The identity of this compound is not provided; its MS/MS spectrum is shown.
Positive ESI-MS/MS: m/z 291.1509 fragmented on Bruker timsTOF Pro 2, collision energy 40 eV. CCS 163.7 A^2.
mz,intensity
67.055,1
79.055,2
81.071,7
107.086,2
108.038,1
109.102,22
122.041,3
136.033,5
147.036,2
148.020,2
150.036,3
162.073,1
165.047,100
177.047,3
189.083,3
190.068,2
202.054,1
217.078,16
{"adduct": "[M+H]+", "formula": "C16H19FN2O2", "smiles": "CC1(C)CC(n2ncc3cc(F)ccc3c2=O)C(C)(C)O1"}
